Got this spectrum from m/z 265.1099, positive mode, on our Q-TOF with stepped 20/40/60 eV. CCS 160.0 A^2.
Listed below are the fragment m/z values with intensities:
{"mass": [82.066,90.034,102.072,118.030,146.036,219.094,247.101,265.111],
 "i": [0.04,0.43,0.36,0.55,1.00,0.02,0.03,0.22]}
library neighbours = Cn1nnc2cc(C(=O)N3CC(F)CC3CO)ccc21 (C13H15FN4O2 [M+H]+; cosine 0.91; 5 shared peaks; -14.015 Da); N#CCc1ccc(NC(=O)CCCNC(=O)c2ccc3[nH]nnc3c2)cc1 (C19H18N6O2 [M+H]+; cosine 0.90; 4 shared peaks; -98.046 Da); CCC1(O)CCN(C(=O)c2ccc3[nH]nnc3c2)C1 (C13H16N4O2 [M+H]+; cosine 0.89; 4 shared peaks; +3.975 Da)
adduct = [M+H]+
formula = C12H13FN4O2
smiles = O=C(c1ccc2[nH]nnc2c1)N1CC(F)CC1CO
